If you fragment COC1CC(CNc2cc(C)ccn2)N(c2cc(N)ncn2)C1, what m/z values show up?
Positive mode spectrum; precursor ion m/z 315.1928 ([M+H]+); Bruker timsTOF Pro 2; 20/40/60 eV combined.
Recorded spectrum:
m/e  int  annotation
92.050  8  C6H6N+
121.077  7  C7H9N2+
123.068  8
135.067  10  C6H7N4+
207.120  7
207.126  21
315.191  100  C16H23N6O+
Ion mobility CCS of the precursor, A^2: 172.7
